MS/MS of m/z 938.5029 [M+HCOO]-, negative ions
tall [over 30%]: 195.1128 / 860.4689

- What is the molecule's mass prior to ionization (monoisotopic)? 893.5051
- Which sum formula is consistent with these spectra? C50H67N7O8
- double_bond_equivalents: 21
- Superclass/class: Carboxylic acids and derivatives / Amino acids, peptides, and analogues
- Give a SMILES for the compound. COC(=O)NC(C(=O)N1CCCC1C(=O)Nc1ccc(C2CCC(c3ccc(NC(=O)C4CCCN4C(=O)C(NC(=O)OC)C(C)C)cc3)N2c2ccc(C(C)(C)C)cc2)cc1)C(C)C
- Give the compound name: Ombitasvir
- Instrument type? Orbitrap ID-X
- CE: NCE 15%
